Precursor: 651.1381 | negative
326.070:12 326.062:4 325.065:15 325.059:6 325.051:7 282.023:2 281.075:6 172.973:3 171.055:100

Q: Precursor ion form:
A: [2M-H]-
Q: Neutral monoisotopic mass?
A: 326.0725
Q: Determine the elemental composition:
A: C17H14N2O3S
Q: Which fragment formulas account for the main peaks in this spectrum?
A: 325.065 C17H13N2O3S-; 281.075 C16H13N2OS-
Q: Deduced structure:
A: c1ncc2ccccc2c1C(=O)NC(CC(=O)O)c1cccs1
Q: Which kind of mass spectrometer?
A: Bruker timsTOF Pro 2
Q: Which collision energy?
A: 60 eV
Q: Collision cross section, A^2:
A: 231.1
